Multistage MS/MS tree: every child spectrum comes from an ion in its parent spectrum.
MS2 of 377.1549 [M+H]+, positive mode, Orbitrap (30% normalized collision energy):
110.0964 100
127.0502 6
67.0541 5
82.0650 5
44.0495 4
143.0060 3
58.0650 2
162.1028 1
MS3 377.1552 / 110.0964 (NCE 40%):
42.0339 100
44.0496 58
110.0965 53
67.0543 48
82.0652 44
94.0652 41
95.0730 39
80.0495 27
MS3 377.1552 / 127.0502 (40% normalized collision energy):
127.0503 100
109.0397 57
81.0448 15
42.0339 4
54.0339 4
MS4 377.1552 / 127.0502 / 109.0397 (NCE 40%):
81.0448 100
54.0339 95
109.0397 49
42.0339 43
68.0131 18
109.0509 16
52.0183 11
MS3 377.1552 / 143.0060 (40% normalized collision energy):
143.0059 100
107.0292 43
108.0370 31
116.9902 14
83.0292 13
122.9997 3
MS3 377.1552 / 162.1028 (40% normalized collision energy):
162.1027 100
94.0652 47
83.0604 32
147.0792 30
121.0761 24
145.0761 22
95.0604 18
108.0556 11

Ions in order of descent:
C19H23ClFN4O+, minus C12H11ClFN3O gives C7H12N+
C19H23ClFN4O+, minus C12H18N4O gives C7H5ClF+
C19H23ClFN4O+, minus C10H11ClFNO gives C9H12N3+
Formula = C19H22ClFN4O
Class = Carboxylic acids and derivatives / Carboxylic acid derivatives
Smiles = CN1CC2C(C1)C2CN(Cc1ccc(F)c(Cl)c1)C(=O)c1cn(C)cn1
